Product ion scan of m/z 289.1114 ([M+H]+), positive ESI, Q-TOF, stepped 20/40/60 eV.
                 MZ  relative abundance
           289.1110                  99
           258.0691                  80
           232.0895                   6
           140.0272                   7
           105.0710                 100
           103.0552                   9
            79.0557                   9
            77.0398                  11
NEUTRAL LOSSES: CH5N (methylamine) to 258.0691
FORMULA: C16H17ClN2O
GROUPS: amide; aniline nitrogen; benzene ring; aryl chloride
SMILES: CNC(=O)c1ccc(NCc2cccc(C)c2)cc1Cl
